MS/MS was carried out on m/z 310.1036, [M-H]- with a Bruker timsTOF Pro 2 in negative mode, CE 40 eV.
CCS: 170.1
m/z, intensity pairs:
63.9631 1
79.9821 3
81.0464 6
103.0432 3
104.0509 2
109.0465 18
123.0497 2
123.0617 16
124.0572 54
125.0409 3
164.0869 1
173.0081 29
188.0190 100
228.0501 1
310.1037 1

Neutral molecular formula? C14H18FN3O2S
Compound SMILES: Cc1cc(F)cc(S(=O)(=O)NC(C)(C)c2cnn(C)c2)c1
